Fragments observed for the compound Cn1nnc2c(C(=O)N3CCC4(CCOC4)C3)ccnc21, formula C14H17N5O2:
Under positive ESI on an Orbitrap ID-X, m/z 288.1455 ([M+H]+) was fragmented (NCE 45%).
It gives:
strong (>30%): 179.0565
medium (5-30%): 70.0648 [C4H8N+] 78.0335 [C5H4N+] 121.0394 190.0726 [C8H8N5O+]
weak (<5%): 55.0540 [C4H7+] 81.0697 [C6H9+] 91.0540 [C7H7+] 93.0695 [C7H9+] 95.0489 [C6H7O+] 110.0960 [C7H12N+] 151.0613 178.0726 [C7H8N5O+] 288.1468 [C14H18N5O2+]
